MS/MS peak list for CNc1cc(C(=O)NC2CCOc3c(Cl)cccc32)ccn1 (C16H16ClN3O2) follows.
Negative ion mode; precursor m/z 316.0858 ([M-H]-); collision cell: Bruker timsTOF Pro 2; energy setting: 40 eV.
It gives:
**Abundant** 151.9900,234.0671,252.0809,288.0556
**Less abundant** 107.0610,126.9953,150.0692,233.0571,236.0458,237.0556,245.0496
**Low abundance** 93.0353,150.0651,179.0606,196.0872,209.0608
